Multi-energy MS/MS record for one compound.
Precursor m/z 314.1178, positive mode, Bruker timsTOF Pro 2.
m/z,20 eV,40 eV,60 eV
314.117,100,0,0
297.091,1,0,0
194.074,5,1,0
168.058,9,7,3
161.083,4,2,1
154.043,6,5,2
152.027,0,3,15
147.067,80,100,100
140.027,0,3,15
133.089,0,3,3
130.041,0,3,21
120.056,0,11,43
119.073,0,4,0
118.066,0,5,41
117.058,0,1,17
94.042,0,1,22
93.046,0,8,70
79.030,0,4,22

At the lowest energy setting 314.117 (C16H17ClN5+) is the base peak; at the highest, 147.067 (C7H7N4+) is.
{"adduct": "[M+H]+", "formula": "C16H16ClN5", "name": "3-[4-(3-chlorophenyl)-2-methylpiperazin-1-yl]pyrazine-2-carbonitrile", "smiles": "CC1CN(c2cccc(Cl)c2)CCN1c1nccnc1C#N"}
